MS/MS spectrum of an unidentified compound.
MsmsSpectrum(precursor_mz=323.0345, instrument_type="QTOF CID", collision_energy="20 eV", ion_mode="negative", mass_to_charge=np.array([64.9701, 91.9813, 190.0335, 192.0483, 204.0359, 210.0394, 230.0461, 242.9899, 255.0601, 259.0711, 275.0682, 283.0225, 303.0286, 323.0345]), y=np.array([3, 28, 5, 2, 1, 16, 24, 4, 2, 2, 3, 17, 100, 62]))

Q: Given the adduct [M-H]-, what is the neutral mass? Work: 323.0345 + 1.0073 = 324.0418 Da.
Taking C11H14F2N2O3S2 from the 109 candidates at 10 ppm (+1.2 ppm error, RDBE 5).
Can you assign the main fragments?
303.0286 C11H12FN2O3S2-, loss of hydrogen fluoride (FH)
283.0225 C11H11N2O3S2-, loss of F2H2
242.9899 C8H7N2O3S2-, loss of C3H6F2
230.0461 C10H10F2NOS-, loss of CH3NO2S
210.0394 C10H9FNOS-, loss of CH4FNO2S
190.0335 C10H8NOS-, loss of CH5F2NO2S
91.9813 CH2NO2S-, loss of C10H11F2NOS
64.9701 HO2S-, loss of C11H12F2N2OS
Explained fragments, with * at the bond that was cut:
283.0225 *C(*)CN(C(=O)c1cc(S(=O)(=O)NC)cs1)C1CC1
242.9899 *NS(=O)(=O)c1csc(C(=O)N(*)C2CC2)c1
230.0461 *c1csc(C(=O)N(CC(F)F)C2CC2)c1
91.9813 *S(=O)(=O)NC
Structure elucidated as CNS(=O)(=O)c1csc(C(=O)N(CC(F)F)C2CC2)c1; its formula is C11H14F2N2O3S2.
